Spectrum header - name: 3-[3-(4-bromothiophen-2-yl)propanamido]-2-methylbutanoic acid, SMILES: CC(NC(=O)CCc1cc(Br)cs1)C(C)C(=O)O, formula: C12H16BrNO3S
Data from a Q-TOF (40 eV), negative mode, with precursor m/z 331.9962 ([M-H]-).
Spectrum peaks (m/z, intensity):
Intense (over 30%): 78.9197 [Br-]; 116.0715 [C5H10NO2-]. Moderate (5 to 30%): 73.0306 [C3H5O2-]; 110.0074; 124.0221 [C6H6NS-]; 152.0169 [C7H6NOS-]. Faint (up to 5%): 109.0099; 118.0333.
